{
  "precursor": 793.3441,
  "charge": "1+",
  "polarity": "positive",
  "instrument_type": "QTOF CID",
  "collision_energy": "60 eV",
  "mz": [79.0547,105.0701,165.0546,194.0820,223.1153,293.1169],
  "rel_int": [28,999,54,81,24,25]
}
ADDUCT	[2M+H]+
FORMULA	C22H24N2O5
PRECURSOR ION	C44H49N4O10+
RDBE	12
GROUPS	carboxylic acid, amide, lactam, benzene ring
SMILES	Cc1ccc(CN2C(=O)CCC2C(=O)NCc2cccc(OCC(=O)O)c2)cc1
